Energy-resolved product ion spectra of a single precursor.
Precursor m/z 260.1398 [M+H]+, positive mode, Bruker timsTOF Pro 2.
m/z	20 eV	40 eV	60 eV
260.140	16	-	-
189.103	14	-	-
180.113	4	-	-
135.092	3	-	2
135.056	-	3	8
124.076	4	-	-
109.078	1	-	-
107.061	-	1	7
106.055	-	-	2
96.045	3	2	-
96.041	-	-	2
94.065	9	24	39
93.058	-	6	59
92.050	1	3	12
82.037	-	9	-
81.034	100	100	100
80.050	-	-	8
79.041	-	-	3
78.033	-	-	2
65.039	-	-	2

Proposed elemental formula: C14H17N3O2. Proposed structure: CC(N)C(=O)N(Cc1cccnc1)Cc1ccco1.
